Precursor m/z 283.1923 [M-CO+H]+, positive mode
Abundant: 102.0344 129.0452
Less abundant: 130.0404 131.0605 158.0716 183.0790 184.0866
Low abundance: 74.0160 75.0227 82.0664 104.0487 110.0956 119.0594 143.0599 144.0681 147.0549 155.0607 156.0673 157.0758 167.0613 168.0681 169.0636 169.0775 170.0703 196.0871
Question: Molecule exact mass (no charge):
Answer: 310.1794
Question: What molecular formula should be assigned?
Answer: C18H22N4O
Question: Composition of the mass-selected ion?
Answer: C17H23N4+
Question: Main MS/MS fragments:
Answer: 158.0716 C9H8N3+; 157.0758 C10H9N2+; 131.0605 C8H7N2+; 129.0452 C8H5N2+; 102.0344 C7H4N+
Question: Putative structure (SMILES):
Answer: COC1CC(c2nc(C)c(C)[nH]2)N(Cc2ccc(C#N)cc2)C1
Question: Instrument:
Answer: Bruker timsTOF Pro 2
Question: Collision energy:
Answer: 60 eV
Question: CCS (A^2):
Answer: 161.4
